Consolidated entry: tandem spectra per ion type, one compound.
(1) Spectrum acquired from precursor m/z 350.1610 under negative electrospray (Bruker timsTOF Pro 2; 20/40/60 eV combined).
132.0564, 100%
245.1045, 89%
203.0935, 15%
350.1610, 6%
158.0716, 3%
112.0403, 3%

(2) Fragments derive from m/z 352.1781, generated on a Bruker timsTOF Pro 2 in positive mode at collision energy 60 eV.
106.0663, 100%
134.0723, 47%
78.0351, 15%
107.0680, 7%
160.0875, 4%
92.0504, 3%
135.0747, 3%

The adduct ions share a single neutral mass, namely 351.1683 from 350.1610 as [M-H]-; 351.1708 from 352.1781 as [M+H]+.
{"formula": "C19H21N5O2", "fragments": "from the [M+H]+ precursor, 160.0875 C9H10N3+; 134.0723 C7H8N3+; 106.0663 C7H8N+; 92.0504 C6H6N+; 78.0351 C5H4N+", "name": "2-acetamido-N-{1-[2-(pyridin-2-yl)ethyl]-1H-1,3-benzodiazol-2-yl}propanamide", "smiles": "CC(=O)NC(C)C(=O)Nc1nc2ccccc2n1CCc1ccccn1"}
